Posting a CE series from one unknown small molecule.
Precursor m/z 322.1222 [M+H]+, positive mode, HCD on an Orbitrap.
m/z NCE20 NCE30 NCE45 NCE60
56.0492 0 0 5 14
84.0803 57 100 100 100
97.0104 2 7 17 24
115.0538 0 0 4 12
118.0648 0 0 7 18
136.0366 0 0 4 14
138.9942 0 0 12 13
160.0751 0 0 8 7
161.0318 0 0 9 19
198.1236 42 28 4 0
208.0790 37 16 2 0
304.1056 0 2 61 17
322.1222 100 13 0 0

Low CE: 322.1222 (C15H20N3O3S+) most intense. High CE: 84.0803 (C5H10N+) most intense.
1. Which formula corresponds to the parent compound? C15H19N3O3S
2. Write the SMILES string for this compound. Cc1noc(COC2CCCN(C(=O)Cc3ccsc3)C2)n1
